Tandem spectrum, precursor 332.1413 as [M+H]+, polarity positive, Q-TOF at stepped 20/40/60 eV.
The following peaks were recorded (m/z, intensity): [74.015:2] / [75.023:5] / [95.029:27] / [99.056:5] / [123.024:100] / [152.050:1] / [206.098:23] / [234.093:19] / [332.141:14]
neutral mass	331.1332
precursor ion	C17H19FN3O3+
fragments	234.093 C13H13FNO2+; 206.098 C12H13FNO+; 123.024 C7H4FO+; 99.056 C4H7N2O+; 95.029 C6H4F+; 75.023 C6H3+
formula	C17H18FN3O3
rdbe	10
groups	amide, benzene ring, piperidine, aryl fluoride
smiles	C1CN(C(=O)c2ccccc2F)CCC1C(=O)Nc1cc(C)on1
name	1-(2-fluorobenzoyl)-N-(5-methyl-1,2-oxazol-3-yl)piperidine-4-carboxamide
